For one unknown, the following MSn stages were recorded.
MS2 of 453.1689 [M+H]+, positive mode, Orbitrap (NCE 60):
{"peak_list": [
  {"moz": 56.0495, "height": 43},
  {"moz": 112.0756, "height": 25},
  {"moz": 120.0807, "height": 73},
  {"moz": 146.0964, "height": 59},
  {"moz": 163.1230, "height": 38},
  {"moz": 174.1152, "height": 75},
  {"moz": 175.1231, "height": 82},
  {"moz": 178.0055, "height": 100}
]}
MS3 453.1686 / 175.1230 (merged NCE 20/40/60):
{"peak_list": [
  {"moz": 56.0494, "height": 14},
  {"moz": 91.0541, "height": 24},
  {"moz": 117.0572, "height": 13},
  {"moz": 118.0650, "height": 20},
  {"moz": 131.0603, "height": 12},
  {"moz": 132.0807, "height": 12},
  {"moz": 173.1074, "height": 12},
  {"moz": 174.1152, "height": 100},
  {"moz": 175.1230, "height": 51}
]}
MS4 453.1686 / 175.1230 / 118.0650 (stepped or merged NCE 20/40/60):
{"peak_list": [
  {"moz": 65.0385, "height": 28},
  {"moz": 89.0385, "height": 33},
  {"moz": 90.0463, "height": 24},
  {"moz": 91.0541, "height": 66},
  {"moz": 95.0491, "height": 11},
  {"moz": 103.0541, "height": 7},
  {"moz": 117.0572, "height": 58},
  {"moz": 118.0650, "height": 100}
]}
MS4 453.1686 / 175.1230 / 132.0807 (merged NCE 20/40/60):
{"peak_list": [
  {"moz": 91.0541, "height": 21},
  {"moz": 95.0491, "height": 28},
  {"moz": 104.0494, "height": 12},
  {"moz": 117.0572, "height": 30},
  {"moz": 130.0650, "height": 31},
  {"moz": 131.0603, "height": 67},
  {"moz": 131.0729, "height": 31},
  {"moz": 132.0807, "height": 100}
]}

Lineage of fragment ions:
C24H26ClN4O3+, minus C13H11ClN2O3 gives C11H15N2+, minus C3H7N gives C8H8N+
C24H26ClN4O3+, minus C13H11ClN2O3 gives C11H15N2+, minus C2H5N gives C9H10N+
Formula: C24H25ClN4O3
Smiles: CC(=O)N1CCN(c2ccccc2CNC(=O)c2c(-c3ccccc3Cl)noc2C)CC1
